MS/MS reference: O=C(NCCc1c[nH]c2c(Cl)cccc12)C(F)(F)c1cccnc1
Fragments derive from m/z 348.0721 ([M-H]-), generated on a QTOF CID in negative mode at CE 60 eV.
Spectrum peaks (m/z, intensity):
128.032 1.00 <C6H4F2N->
88.020 0.38 <C3H3FNO->
108.025 0.27 <C6H3FN->
217.084 0.09
150.013 0.09
190.016 0.04
